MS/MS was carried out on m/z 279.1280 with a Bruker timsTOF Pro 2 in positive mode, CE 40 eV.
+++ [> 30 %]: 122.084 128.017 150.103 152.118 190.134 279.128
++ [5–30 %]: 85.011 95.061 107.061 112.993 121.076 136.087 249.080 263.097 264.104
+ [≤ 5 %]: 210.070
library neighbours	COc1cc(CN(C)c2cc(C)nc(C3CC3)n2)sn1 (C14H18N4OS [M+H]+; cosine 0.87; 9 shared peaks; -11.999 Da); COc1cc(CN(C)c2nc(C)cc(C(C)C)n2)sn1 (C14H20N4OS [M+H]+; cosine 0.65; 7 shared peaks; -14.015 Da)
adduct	[M+H]+
candidate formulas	C13H18N4OS (+2.1 ppm), C12H20ClFN2O2 (+3.6 ppm), C18H15FN2 (-4.3 ppm), C10H22N4OS2 (-10.0 ppm); 21 CHNOPSFCl formulas within 10 ppm
formula	C13H18N4OS
fragments	150.103 C8H12N3+, 128.017 C5H6NOS+, 122.084 C7H10N2+
groups	methoxy; pyrimidine
smiles	s1nc(OC)cc1CN(C)c1ccnc(C(C)C)n1
